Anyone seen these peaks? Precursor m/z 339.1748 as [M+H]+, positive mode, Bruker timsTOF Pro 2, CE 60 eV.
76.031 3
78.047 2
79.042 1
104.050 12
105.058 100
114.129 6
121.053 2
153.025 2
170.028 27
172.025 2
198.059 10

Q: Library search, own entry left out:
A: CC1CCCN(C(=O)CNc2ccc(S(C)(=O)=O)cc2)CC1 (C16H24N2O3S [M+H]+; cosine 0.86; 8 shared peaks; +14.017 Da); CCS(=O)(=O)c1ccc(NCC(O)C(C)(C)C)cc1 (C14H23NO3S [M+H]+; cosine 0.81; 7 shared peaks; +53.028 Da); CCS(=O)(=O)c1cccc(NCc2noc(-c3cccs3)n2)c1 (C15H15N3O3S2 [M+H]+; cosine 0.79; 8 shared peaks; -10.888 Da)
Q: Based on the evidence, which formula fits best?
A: C17H26N2O3S
Q: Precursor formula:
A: C17H27N2O3S+
Q: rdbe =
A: 6
Q: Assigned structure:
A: CCS(=O)(=O)c1ccc(NCC(=O)N2CCCCCCC2)cc1
Q: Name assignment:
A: 1-(azocan-1-yl)-2-{[4-(ethanesulfonyl)phenyl]amino}ethan-1-one
